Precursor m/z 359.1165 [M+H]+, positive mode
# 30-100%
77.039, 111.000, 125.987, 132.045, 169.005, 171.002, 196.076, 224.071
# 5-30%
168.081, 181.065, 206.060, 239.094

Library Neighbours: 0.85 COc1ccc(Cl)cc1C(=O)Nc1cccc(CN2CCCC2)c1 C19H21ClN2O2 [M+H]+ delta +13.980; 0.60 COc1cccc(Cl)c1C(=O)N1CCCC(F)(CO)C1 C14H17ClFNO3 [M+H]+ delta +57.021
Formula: C19H19ClN2O3
Fragments: 224.071 C14H10NO2+, 206.060 C14H8NO+, 196.076 C13H10NO+, 169.005 C8H6ClO2+, 132.045 C8H6NO+, 125.987 C6H3ClO+, 111.000 C6H4Cl+, 77.039 C6H5+
Smiles: COc1ccc(Cl)cc1C(=O)Nc1cccc(CN2CCCC2=O)c1
Instrument: Bruker timsTOF Pro 2
Collision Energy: 60 eV
Ccs: 184.4
